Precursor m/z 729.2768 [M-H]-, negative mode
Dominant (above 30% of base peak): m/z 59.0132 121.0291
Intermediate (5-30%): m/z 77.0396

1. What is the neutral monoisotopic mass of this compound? 730.2837
2. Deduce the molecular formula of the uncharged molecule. C37H46O15
3. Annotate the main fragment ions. 121.0291 C7H5O2-; 77.0396 C6H5-; 59.0132 C2H3O2-
4. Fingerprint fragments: 59.0132 = acetate or sugar cross-ring ion
5. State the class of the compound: Organic acids and derivatives / Carboxylic acids and derivatives
6. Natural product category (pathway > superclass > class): Terpenoids; Diterpenoids
7. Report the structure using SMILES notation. C(C)(=O)OC12CC(C)C(OC(C)=O)C1C(OC(C)=O)C(=C)C(OC(C)=O)C(OC(=O)c1ccccc1)C(OC(C)=O)C(C)(C)C1OC2(O)C(C)C1=O
8. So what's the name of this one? Kansuinin A
9. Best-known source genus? Euphorbia
10. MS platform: Orbitrap ID-X, MSn scans merged into one pseudo-MS2
11. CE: stepped or merged NCE 15/20/40/60
